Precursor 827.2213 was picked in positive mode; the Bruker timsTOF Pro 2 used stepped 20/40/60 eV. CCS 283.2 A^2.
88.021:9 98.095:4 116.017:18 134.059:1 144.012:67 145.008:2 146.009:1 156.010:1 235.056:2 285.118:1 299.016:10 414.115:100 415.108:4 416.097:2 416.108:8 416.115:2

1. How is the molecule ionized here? [2M+H]+
2. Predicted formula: C17H23N3O5S2
3. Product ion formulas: 144.012 C5H6NO2S+, 116.017 C4H6NOS+, 88.021 C3H6NS+
4. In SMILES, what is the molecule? CC1CN(S(=O)(=O)c2ccc(NC(=O)CN3CSCC3=O)cc2)CC(C)O1
